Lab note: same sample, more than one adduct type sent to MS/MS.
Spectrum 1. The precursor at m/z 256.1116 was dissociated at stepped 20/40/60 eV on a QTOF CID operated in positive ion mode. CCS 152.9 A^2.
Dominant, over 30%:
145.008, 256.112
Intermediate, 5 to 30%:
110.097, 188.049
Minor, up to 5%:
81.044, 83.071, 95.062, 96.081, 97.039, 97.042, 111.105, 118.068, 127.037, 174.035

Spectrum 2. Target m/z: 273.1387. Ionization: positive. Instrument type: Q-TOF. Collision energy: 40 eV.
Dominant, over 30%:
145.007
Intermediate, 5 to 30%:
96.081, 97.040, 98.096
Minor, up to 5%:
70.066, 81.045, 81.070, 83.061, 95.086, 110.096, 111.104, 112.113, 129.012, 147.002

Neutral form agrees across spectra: 272.1309 from 256.1116 as [M+H-NH3]+; 272.1314 from 273.1387 as [M+H]+.
What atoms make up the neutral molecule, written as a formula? C11H20N4O2S. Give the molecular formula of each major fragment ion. from the [M+H-NH3]+ precursor, 188.049 C6H10N3O2S+; 145.008 C4H5N2O2S+; 111.105 C7H13N+; 110.097 C7H12N+; 81.044 C4H5N2+. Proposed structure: CC1CCCN(S(=O)(=O)c2cnn(C)c2)C1CN.
